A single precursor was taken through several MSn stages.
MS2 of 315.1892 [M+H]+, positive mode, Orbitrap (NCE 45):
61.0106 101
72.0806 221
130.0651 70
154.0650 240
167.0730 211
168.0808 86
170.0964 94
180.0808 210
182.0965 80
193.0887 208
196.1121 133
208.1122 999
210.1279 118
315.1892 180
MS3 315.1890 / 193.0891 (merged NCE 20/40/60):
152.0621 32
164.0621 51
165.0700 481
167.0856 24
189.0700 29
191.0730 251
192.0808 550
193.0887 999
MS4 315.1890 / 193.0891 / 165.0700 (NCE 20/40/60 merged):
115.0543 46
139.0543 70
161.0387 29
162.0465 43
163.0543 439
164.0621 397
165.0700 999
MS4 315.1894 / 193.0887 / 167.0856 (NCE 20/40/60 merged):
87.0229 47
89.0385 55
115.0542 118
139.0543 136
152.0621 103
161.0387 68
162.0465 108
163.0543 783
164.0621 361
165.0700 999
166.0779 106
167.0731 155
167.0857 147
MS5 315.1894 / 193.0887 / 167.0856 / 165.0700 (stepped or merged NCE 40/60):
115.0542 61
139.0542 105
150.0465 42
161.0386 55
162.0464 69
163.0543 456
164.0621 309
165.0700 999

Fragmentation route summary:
C19H27N2S+, minus C5H16NS gives C14H11N+, minus CH2N gives C13H9+
C19H27N2S+, minus C5H16NS gives C14H11N+, minus CN gives C13H11+, minus H2 gives C13H9+
1. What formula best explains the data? C19H26N2S
2. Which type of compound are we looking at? Indoloquinolines
3. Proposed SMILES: CCCN1CC(CSC)CC2c3cccc4[nH]cc(c34)CC21
4. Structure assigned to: pergolide
